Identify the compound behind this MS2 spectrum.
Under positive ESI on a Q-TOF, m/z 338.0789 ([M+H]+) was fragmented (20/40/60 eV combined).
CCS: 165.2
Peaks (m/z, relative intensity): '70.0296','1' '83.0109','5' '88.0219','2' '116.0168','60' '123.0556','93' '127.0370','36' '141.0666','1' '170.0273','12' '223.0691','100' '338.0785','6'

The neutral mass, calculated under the [M+H]+ assumption, is 338.0789 - 1.0073 = 337.0716 Da.
Elemental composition C12H14F3N3O3S (+2.5 ppm, RDBE 6), picked from 95 formulas within 10 ppm.
MS2 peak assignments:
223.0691 C8H10F3N2O2+, loss of C4H5NOS
127.0370 C4H6F3O+, loss of C8H9N3O2S
123.0556 C6H7N2O+, loss of C6H8F3NO2S
116.0168 C4H6NOS+, loss of C8H9F3N2O2
83.0109 C2H2F3+, loss of C10H13N3O3S
Each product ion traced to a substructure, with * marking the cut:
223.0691 *CCc1nc(C(C)OCC(F)(F)F)no1
127.0370 *C(C)OCC(F)(F)F
123.0556 *CCc1nc(C(*)C)no1
116.0168 *n1c(C)csc1=O
Assigned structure n1c(C(C)OCC(F)(F)F)noc1CCn1c(C)csc1=O; molecular formula C12H14F3N3O3S.
